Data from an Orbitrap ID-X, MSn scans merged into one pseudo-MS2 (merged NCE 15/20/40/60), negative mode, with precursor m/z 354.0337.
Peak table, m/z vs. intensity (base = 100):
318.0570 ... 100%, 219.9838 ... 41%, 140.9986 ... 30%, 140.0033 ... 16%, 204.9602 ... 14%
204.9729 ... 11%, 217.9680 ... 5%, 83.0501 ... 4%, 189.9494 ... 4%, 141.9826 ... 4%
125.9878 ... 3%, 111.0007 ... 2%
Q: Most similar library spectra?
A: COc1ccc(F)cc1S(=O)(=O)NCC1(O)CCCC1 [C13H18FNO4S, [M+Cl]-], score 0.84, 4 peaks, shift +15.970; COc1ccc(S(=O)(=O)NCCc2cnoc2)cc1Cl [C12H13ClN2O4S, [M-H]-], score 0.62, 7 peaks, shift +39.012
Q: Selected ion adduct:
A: [M+Cl]-
Q: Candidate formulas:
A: C13H18ClNO4S (-0.7 ppm), C9H8F3N7O3 (+0.7 ppm), C6H13Cl2F2N9 (+1.2 ppm), C8H19Cl2N5O2S (+2.0 ppm), C12H16ClFN3O2P (-3.0 ppm); 38 CHNOPSFCl formulas within 5 ppm
Q: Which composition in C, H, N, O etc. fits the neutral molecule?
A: C13H18ClNO4S
Q: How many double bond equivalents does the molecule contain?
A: 5
Q: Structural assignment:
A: COc1ccc(S(=O)(=O)NCCC(O)C2CC2)cc1Cl
